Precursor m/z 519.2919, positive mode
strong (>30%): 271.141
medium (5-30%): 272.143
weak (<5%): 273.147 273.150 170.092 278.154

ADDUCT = [2M+Na]+
NEUTRAL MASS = 248.1525
FORMULA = C14H20N2O2
INSTRUMENT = Bruker timsTOF Pro 2
COLLISION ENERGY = 20/40/60 eV combined
CCS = 237.0
